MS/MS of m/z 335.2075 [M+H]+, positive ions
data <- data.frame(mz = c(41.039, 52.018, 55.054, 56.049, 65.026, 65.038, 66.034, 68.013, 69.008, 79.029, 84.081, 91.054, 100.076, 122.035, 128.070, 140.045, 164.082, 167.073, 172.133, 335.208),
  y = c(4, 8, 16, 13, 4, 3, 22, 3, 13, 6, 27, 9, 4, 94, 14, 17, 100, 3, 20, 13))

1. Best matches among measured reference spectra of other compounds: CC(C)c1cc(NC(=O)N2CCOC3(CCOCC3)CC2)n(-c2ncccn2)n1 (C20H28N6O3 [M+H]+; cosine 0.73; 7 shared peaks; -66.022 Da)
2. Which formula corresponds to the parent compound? C17H26N4O3
3. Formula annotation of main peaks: 172.133 C9H18NO2+, 164.082 C8H10N3O+, 128.070 C6H10NO2+, 122.035 C5H4N3O+, 84.081 C5H10N+, 69.008 C2HN2O+, 66.034 C4H4N+, 55.054 C4H7+
4. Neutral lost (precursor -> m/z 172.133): C8H9N3O
5. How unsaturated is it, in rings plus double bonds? 7
6. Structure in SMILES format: O=C(Nc1cc2n(n1)CCCC2)N1CCC(OC2CCOC2)CC1
7. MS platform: Orbitrap ID-X, MSn scans merged into one pseudo-MS2
8. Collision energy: stepped or merged NCE 20/30/40/60
